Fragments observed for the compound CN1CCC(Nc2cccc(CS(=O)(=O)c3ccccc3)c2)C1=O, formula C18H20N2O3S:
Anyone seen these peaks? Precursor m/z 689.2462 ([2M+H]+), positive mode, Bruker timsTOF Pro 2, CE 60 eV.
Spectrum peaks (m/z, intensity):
strong (>30%): 146.097 175.124 203.119
medium (5-30%): 96.044 144.081 274.089
weak (<5%): 106.065 107.073 132.081 134.098 185.110
